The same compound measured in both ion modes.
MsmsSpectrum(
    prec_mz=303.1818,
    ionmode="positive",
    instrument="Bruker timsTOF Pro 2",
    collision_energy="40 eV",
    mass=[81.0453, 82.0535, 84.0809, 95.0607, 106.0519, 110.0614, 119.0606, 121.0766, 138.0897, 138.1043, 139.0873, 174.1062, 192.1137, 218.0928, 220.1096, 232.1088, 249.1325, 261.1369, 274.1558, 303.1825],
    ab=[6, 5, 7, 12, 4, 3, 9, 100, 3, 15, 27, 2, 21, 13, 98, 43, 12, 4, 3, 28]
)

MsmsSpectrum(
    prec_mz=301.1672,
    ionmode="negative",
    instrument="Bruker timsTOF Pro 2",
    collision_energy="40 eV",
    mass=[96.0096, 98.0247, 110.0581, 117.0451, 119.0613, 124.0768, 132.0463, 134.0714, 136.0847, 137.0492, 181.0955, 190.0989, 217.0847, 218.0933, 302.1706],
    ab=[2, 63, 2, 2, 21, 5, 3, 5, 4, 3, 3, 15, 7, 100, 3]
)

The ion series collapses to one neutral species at 302.1745 from 303.1818 as [M+H]+, 302.1745 from 301.1672 as [M-H]-.
Q: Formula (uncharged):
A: C16H22N4O2
Q: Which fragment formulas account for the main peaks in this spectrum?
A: from the [M+H]+ precursor, 232.1088 C12H14N3O2+; 220.1096 C11H14N3O2+; 192.1137 C10H14N3O+; 139.0873 C7H11N2O+; 121.0766 C7H9N2+
Q: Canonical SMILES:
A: O=C(NC1CCc2nccn2C1)C1CC(=O)N(CC2CC2)C1
